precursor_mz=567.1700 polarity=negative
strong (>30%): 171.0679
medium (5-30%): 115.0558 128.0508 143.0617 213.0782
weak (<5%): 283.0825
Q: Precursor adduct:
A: [2M-H]-
Q: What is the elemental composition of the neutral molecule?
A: C12H11F3N4O
Q: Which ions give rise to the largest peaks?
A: 213.0782 C11H9N4O-, 171.0679 C9H7N4-
Q: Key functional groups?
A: alcohol; benzene ring; trifluoromethyl
Q: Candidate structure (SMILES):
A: OC(Cn1nnnc1C=Cc1ccccc1)C(F)(F)F
Q: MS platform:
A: Bruker timsTOF Pro 2
Q: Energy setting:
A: 40 eV
Q: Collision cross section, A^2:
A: 206.1
